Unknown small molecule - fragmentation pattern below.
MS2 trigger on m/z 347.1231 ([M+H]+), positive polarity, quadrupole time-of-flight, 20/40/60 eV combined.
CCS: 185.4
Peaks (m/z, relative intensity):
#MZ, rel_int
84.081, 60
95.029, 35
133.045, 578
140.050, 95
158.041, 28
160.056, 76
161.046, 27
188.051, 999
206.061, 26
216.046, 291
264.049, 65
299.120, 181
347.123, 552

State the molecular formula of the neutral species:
C18H19FN2O2S
Annotated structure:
c1ccc(Oc2ccc(C(=O)N3CCC(SC)CC3)nc2)cc1F
